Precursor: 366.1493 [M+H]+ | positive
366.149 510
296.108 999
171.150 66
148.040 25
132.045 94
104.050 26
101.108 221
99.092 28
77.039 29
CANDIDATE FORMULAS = C17H23N3O4S (+3.0 ppm), C13H27F3NO3PS (+5.2 ppm), C10H26ClFN5O4P (+6.9 ppm), C13H27Cl2F2N3O2 (-7.7 ppm); 80 CHNOPSFCl formulas within 10 ppm
FORMULA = C17H23N3O4S
FRAGMENTS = 296.108 C13H18N3O3S+; 132.045 C8H6NO+; 101.108 C5H13N2+
SMILES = CC(C)C(=O)N1CCCN(S(=O)(=O)Cc2noc3ccccc23)CC1
INSTRUMENT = Bruker timsTOF Pro 2
COLLISION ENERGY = 20/40/60 eV combined
CCS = 180.6
